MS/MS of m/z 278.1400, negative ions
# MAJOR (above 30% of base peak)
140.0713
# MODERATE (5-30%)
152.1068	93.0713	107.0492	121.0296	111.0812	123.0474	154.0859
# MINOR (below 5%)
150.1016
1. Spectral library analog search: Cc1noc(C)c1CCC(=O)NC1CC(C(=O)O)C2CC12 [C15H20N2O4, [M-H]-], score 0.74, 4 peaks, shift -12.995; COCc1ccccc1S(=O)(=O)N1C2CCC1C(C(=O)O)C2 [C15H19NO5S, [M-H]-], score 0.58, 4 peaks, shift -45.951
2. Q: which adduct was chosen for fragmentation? [M-H]-
3. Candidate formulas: C15H21NO4 (+0.8 ppm), C12H22FNO5 (-3.3 ppm), C10H22ClN5O2 (+3.8 ppm); 13 CHNOPSFCl formulas within 10 ppm
4. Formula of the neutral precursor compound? C15H21NO4
5. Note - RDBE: 6
6. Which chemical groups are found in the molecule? carboxylic acid, amide
7. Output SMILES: O=C(NC1CC2CC2(C(=O)O)C1)C1CC2CCC(C1)O2
8. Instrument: Bruker timsTOF Pro 2
9. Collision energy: 60 eV
10. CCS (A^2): 169.6
